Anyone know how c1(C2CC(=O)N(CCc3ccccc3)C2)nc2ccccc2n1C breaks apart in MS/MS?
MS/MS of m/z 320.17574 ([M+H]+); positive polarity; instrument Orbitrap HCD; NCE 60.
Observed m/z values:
#Mass,abundance
105.06963,999
117.06970,53
134.09625,168
145.07584,102
159.09150,47
187.08649,166
